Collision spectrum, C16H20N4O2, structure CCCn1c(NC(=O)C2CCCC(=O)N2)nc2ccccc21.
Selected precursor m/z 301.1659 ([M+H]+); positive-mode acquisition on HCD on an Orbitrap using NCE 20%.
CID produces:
301.1656 100 C16H21N4O2+
176.1181 64 C10H14N3+
98.0599 7 C5H8NO+
256.1443 4 C15H18N3O+
